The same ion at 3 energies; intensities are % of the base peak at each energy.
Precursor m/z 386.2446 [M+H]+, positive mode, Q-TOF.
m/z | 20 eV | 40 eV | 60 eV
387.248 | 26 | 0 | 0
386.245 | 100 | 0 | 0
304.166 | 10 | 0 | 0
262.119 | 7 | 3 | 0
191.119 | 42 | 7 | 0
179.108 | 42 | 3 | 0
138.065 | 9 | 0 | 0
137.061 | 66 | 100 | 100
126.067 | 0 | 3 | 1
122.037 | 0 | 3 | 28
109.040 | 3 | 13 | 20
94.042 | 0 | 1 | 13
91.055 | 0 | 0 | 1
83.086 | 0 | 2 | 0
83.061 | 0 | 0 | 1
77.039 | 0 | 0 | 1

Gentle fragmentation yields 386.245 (C22H32N3O3+) as the main ion, while stronger fragmentation makes 137.061 (C8H9O2+) the main ion.
FRAGMENTS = 304.166 C16H22N3O3+, 191.119 C11H15N2O+, 179.108 C11H15O2+, 137.061 C8H9O2+, 109.040 C5H5N2O+
FORMULA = C22H31N3O3
SMILES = COc1cc(CNC(=O)c2cnn(C3CCCCC3)c2C)ccc1OC(C)C
